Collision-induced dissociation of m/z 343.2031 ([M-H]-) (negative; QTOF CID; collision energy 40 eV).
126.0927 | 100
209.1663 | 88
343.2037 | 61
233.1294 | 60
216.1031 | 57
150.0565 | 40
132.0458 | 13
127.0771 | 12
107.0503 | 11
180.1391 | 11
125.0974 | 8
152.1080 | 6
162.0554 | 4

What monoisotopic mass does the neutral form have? 344.2100. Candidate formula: C20H28N2O3. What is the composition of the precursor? C20H27N2O3-. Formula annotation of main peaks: 233.1294 C13H17N2O2-; 216.1031 C13H14NO2-; 209.1663 C12H21N2O-; 180.1391 C11H18NO-; 150.0565 C8H8NO2-; 132.0458 C8H6NO-; 126.0927 C7H12NO-; 107.0503 C7H7O-. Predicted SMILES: Cc1ccc(O)c(C(=O)N2CCC(NC(=O)C3CCCCC3)CC2)c1.
